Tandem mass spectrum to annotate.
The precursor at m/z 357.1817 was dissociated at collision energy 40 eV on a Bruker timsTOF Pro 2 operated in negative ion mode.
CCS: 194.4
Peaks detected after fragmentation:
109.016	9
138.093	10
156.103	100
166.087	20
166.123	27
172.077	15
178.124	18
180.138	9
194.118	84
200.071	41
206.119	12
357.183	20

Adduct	[M-H]-
Fragments	200.071 C12H10NO2-; 194.118 C11H16NO2-; 166.123 C10H16NO-; 166.087 C9H12NO2-; 156.103 C8H14NO2-
Formula	C20H26N2O4
Groups	carboxylic acid; amide; lactam; benzene ring; piperidine
Smiles	O=C(O)CCC1CCCN(C(=O)C2CC(=O)N(Cc3ccccc3)C2)C1
Name	3-[1-(1-benzyl-5-oxopyrrolidine-3-carbonyl)piperidin-3-yl]propanoic acid
